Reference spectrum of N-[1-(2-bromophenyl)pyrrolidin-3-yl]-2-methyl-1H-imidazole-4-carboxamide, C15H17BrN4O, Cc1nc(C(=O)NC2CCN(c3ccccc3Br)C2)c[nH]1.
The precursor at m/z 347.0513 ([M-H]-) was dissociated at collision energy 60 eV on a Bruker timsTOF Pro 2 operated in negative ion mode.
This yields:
78.918|73 = Br-;
81.046|100 = C4H5N2-;
106.041|29 = C5H4N3-;
164.086|2;
169.962|4 = C6H5BrN-
